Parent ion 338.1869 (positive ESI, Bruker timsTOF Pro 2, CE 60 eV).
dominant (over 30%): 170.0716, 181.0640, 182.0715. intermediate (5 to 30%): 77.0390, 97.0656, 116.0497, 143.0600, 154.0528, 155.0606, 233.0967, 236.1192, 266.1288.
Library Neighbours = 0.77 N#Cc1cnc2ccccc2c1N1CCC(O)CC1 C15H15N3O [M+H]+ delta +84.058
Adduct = [M+H]+
Neutral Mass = 337.1790
Candidate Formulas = C17H24FN3O3 (-1.6 ppm), C20H23N3O2 (+1.8 ppm), C17H24F5N (-9.7 ppm); 29 CHNOPSFCl formulas within 10 ppm
Formula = C20H23N3O2
Precursor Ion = C20H24N3O2+
Diagnostic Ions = 77.0390 = phenyl
Smiles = CCOC1CC(O)C12CCN(c1c(C#N)cnc3ccccc13)CC2
Name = 4-{1-ethoxy-3-hydroxy-7-azaspiro[3.5]nonan-7-yl}quinoline-3-carbonitrile
